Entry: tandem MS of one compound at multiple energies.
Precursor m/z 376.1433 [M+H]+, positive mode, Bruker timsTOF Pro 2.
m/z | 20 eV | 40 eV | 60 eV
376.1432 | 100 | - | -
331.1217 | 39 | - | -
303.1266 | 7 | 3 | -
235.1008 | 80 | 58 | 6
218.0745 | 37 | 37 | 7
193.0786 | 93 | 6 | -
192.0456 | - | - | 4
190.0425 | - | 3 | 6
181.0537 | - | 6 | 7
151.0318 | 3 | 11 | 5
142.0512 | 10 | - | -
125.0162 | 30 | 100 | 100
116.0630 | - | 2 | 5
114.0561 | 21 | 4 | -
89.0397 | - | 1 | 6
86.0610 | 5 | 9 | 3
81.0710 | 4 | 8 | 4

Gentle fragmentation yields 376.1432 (C19H23ClN3O3+) as the main ion, while stronger fragmentation makes 125.0162 (C7H6Cl+) the main ion.
- MolecularFormula: C19H22ClN3O3
- Any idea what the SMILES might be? NC(=O)C1CCC(c2nc(C3(c4cccc(Cl)c4)CCCCC3)no2)O1
